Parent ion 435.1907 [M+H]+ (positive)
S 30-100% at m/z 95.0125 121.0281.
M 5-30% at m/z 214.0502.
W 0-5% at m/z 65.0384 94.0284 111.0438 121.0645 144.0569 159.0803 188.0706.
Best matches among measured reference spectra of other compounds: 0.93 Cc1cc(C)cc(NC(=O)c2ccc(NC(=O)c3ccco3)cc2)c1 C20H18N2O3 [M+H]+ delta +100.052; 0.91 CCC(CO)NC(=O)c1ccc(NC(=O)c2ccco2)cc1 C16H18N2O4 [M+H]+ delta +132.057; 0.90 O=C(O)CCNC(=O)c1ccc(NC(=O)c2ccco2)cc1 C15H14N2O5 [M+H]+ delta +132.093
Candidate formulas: C23H28F2N2O2S (-1.2 ppm), C25H26N2O5 (-1.7 ppm), C22H36Cl2O2S (+4.9 ppm); 87 CHNOPSFCl formulas within 5 ppm
What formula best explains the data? C25H26N2O5
Which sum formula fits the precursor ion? C25H27N2O5+
Annotate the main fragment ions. 214.0502 C12H8NO3+; 121.0281 C7H5O2+; 95.0125 C5H3O2+
Calculate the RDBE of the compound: 14
Which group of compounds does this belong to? Benzenoids > Benzene and substituted derivatives > Anilides
Functional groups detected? amide, methoxy, benzene ring, furan
Annotated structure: COc1ccc(C2(CNC(=O)c3ccc(NC(=O)c4ccco4)cc3)CCOCC2)cc1
Identity: JW 55
MS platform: Orbitrap ID-X
CE: NCE 60
